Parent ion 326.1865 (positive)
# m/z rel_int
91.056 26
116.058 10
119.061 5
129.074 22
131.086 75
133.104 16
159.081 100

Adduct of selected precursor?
[M+H]+
Formulas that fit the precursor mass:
C11H25ClFN7O (-0.3 ppm), C19H23N3O2 (+0.6 ppm), C12H23N9S (-1.5 ppm), C13H29Cl2N5 (-2.4 ppm), C16H27N3O2S (-9.8 ppm); 28 CHNOPSFCl formulas within 10 ppm
From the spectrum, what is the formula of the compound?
C19H23N3O2
The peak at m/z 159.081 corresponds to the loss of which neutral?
C8H13N3O
Any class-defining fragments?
91.056 = benzyl/tropylium
SMILES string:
C1CCc2c(cccc2C(=O)N2CC(OC)CC2c2ncc[nH]2)C1
Compound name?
2-[(4R)-4-methoxy-1-(5,6,7,8-tetrahydronaphthalene-1-carbonyl)pyrrolidin-2-yl]-1H-imidazole
Instrument:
Bruker timsTOF Pro 2
CE:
40 eV
CCS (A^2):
178.2
